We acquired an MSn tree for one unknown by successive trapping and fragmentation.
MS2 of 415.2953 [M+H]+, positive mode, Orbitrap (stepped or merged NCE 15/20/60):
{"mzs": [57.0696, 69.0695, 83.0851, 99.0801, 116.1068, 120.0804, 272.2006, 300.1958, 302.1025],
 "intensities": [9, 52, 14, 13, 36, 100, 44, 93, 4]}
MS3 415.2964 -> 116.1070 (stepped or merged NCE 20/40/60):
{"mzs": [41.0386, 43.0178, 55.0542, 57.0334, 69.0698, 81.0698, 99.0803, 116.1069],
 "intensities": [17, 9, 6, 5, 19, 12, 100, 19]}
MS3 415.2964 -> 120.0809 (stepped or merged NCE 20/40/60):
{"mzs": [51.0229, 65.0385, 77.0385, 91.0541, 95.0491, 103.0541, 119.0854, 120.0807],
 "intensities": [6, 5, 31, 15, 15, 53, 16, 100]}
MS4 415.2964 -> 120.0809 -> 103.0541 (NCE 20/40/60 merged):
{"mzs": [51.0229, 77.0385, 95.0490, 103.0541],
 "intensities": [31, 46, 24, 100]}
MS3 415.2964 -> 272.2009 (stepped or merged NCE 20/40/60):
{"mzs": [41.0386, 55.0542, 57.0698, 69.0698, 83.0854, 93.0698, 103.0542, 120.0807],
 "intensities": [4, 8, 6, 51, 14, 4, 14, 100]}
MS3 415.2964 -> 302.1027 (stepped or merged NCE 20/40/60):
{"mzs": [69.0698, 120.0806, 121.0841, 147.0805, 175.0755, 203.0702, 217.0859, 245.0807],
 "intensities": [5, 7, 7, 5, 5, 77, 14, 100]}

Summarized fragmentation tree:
C25H39N2O3+ -(C19H25NO2)-> C6H14NO+
C25H39N2O3+ -(C17H29NO3)-> C8H10N+ -(H3N)-> C8H7+
C25H39N2O3+ -(C7H13NO2)-> C18H26NO+
FORMULA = C25H38N2O3
CLASS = Carboxylic acids and derivatives
SMILES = CC(C)C1CCC(C(=O)NC(Cc2ccccc2)C(=O)NCC2CCOCC2)CC1
